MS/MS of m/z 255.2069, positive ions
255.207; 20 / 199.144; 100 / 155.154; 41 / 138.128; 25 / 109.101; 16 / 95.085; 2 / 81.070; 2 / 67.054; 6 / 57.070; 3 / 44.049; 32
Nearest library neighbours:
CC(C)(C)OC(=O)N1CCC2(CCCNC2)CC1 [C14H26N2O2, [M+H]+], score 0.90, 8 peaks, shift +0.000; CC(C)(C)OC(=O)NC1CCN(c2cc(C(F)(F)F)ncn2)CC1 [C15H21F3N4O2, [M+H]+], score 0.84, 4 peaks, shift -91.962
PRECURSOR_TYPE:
[M+H]+
Which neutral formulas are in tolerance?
C14H26N2O2 (+0.8 ppm)
State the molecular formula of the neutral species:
C14H26N2O2
What's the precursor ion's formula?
C14H27N2O2+
What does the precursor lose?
C4H8 (butene) to 199.144, C5H8O2 (a Boc group, as isobutene + CO2) to 155.154
Substructure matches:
secondary amine; carbamate; piperidine
Structural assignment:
CC(C)(C)OC(=O)NC1CCCC12CCNCC2
Instrument:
Orbitrap ID-X
CE:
NCE 20/30/60 merged
